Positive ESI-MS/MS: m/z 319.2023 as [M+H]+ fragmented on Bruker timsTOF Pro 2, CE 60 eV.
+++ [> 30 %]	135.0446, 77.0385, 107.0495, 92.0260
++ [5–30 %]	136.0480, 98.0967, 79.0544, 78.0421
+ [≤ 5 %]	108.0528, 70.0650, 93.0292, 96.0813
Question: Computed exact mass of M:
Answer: 318.1943
Question: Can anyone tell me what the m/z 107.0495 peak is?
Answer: C7H7O+
Question: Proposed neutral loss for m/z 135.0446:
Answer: C10H20N2O
Question: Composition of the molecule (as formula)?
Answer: C18H26N2O3
Question: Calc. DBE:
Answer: 7
Question: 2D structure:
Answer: COc1ccc(C(=O)NC2CCN(CC3CCOC3)CC2)cc1
